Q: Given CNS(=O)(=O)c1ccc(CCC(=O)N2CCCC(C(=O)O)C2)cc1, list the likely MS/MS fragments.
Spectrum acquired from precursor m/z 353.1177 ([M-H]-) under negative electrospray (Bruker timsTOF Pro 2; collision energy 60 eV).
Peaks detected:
63.961 4 O2S-
64.969 10 HO2S-
91.981 2 CH2NO2S-
92.988 2 CH3NO2S-
93.996 53 CH4NO2S-
103.055 16 C8H7-
119.050 13 C8H7O-
128.072 100 C6H10NO2-
132.082 19 C9H10N-
139.994 10 C6H4O2S-
166.009 2 C8H6O2S-
167.017 32 C8H7O2S-
168.026 5 C8H8O2S-
170.028 20 C7H8NO2S-
196.043 13 C9H10NO2S-
224.040 5 C10H10NO3S-
Collision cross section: 173.5
